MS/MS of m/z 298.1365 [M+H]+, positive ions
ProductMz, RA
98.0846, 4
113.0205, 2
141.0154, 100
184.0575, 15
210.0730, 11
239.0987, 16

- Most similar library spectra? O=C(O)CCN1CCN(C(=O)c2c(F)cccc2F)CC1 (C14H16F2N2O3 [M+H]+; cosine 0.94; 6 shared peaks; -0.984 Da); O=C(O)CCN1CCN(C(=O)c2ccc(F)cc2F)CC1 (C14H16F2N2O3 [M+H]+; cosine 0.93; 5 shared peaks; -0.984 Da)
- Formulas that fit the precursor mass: C14H17F2N3O2 (+1.1 ppm), C7H17F2N9S (-1.2 ppm), C9H15N9O3 (-1.9 ppm), C11H18F3N3O3 (-2.7 ppm), C9H20FN5O3S (+7.2 ppm); 23 CHNOPSFCl formulas within 10 ppm
- Candidate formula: C14H17F2N3O2
- Deduce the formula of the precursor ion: C14H18F2N3O2+
- Unsaturation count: 7
- Annotated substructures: amide, tertiary amine, benzene ring, piperazine, aryl fluoride
- What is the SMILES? NC(=O)CCN1CCN(C(=O)c2ccc(F)cc2F)CC1
- Instrument: Bruker timsTOF Pro 2
- CE: 40 eV
- CCS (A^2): 168.9
